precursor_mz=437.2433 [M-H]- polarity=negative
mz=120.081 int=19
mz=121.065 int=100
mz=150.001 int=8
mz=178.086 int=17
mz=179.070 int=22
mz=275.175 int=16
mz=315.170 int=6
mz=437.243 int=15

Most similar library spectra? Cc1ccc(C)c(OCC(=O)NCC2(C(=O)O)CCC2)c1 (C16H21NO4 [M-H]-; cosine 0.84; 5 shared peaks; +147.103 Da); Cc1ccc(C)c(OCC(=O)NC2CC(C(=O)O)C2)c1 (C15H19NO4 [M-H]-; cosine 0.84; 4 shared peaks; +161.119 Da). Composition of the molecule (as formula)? C26H34N2O4. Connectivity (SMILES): Cc1ccc(C)c(OCC(=O)NC2CCCCC2NC(=O)COc2cc(C)ccc2C)c1. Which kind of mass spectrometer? Orbitrap ID-X. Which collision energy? stepped or merged NCE 20/30/60.
